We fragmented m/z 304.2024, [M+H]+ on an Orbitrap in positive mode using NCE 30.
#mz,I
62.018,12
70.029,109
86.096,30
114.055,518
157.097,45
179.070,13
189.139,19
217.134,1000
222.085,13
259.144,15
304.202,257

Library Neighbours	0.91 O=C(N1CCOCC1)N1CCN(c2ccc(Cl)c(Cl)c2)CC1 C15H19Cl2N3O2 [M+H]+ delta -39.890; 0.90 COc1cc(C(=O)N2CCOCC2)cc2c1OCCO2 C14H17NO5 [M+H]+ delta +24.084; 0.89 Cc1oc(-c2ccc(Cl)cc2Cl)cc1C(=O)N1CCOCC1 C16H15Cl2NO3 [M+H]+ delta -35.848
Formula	C17H25N3O2
Neutral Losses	C4H9NO (morpholine) to 217.134
Smiles	Cc1ccc(N2CCN(C(=O)N3CCOCC3)CC2)c(C)c1
